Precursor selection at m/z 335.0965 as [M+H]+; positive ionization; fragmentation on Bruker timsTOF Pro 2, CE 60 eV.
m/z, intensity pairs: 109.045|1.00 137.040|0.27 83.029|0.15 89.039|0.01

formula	C17H16ClFN2O2
groups	amide; benzene ring; aryl fluoride; aryl chloride
smiles	Cc1ccc(F)cc1C(=O)NC(C)(C(N)=O)c1cccc(Cl)c1
